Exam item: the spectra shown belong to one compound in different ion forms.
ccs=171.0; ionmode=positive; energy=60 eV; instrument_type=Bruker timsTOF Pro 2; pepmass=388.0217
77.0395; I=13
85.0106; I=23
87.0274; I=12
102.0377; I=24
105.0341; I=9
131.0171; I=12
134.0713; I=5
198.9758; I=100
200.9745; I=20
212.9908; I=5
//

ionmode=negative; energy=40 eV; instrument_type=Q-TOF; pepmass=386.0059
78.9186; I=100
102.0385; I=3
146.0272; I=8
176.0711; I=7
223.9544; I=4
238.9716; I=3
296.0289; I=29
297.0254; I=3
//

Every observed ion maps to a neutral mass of 387.0144 from 388.0217 as [M+H]+, 387.0132 from 386.0059 as [M-H]-.
Molecular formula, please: C15H18BrNO4S. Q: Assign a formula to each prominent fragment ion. from the [M-H]- precursor, 296.0289 C13H15BrNO2-; 176.0711 C10H10NO2-; 146.0272 C5H8NO2S-; 102.0385 C4H8NS-; 78.9186 Br-. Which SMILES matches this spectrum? COc1ccc(CCC(=O)NC2(C(=O)O)CCSC2)cc1Br.
